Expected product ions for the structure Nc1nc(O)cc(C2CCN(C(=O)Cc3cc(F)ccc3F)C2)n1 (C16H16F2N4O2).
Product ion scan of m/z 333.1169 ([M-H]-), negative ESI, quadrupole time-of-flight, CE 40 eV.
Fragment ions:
**s [over 30%]** 179.0935 [C8H11N4O-]
**m [5 to 30%]** 127.0360 [C7H5F2-], 137.0708 [C7H9N2O-]
Ion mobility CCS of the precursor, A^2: 191.0
